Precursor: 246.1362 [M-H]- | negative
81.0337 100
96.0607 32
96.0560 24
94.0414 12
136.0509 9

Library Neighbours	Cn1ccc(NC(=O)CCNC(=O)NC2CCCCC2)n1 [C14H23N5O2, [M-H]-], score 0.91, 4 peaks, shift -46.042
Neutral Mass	247.1433
Formula	C12H17N5O
Precursor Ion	C12H16N5O-
Fragments	136.0509 C6H6N3O-; 96.0560 C4H6N3-; 94.0414 C4H4N3-
Rdbe	7
Name	3-(1,5-dimethyl-1H-pyrazol-4-yl)-N-(1-methyl-1H-pyrazol-5-yl)propanamide
Smiles	Cc1c(CCC(=O)Nc2ccnn2C)cnn1C
Instrument	Bruker timsTOF Pro 2
Collision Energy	60 eV
Ccs	159.4
